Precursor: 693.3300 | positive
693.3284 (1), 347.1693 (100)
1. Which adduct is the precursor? [2M+H]+
2. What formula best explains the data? C15H21F3N4O2
3. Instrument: Bruker timsTOF Pro 2
4. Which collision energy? 20 eV
5. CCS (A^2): 227.9
